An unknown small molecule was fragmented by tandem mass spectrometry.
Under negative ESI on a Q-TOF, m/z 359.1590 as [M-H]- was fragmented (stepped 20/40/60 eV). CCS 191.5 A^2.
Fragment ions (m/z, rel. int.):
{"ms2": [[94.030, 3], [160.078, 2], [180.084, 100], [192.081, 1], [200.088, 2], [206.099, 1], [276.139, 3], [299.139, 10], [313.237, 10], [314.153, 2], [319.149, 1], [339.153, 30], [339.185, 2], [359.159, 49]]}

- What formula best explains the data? C17H23F3N2O3
- Write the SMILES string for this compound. CC(C)N1C(=O)CC(NC(=O)C2C3CCC(CC3)C2C(F)(F)F)C1=O
